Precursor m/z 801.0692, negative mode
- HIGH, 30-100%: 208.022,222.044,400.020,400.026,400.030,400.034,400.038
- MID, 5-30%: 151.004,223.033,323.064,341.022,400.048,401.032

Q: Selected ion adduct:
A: [2M-H]-
Q: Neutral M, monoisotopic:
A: 401.0401
Q: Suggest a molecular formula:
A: C19H13ClFN3O2S
Q: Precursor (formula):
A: C38H25Cl2F2N6O4S2-
Q: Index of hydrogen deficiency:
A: 14
Q: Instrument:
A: Bruker timsTOF Pro 2
Q: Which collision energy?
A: stepped 20/40/60 eV
Q: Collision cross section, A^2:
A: 263.9
